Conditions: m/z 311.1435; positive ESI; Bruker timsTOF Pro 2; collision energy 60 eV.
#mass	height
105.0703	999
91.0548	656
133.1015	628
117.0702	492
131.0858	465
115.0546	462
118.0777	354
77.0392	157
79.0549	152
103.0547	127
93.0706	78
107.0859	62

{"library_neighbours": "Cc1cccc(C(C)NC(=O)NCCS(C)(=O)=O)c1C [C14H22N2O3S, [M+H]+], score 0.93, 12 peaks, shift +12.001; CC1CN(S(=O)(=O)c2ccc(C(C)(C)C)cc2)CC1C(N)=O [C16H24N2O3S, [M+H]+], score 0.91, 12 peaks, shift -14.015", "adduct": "[M+H]+", "neutral_mass": "310.1351", "formula": "C15H22N2O3S", "smiles": "c1(C)ccc(C)cc1C(C)NC(=O)N1CCS(=O)(=O)CC1"}
